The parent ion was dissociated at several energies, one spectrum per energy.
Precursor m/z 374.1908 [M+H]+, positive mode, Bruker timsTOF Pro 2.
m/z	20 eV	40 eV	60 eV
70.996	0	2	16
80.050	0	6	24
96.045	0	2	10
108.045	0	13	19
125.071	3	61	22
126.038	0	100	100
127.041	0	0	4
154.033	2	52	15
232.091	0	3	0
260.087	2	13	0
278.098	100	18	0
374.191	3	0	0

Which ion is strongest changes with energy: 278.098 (C13H16N3O2S+) at the low end, 126.038 (C6H8NS+) at the high end.
Elemental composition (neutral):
C20H27N3O2S
Putative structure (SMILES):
CCc1nc(CC(=O)NCc2ccnc(OC3CCC(C)CC3)c2)cs1
